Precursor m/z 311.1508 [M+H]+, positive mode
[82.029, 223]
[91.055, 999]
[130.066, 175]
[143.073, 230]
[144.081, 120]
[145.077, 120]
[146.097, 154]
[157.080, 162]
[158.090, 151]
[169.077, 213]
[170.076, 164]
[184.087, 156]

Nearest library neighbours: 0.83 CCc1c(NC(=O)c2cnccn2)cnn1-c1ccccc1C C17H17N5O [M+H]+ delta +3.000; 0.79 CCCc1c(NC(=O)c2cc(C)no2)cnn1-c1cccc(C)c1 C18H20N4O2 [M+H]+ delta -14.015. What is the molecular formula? C17H18N4O2. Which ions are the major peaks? 184.087 C11H10N3+, 169.077 C11H9N2+, 91.055 C7H7+, 82.029 C4H4NO+. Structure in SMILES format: c1(C)cccc(-n2ncc(NC(=O)c3cc(C)no3)c2CC)c1. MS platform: Bruker timsTOF Pro 2. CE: 60 eV. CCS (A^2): 181.3.
